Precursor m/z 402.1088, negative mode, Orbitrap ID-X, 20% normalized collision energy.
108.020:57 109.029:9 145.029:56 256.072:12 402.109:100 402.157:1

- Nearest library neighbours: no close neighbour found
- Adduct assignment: [M-H]-
- Formula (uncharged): C22H17N3O5
- Report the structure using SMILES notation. C1(Cn2cc(NC(=O)c3cc(=O)c4ccccc4o3)cn2)COc2ccccc2O1
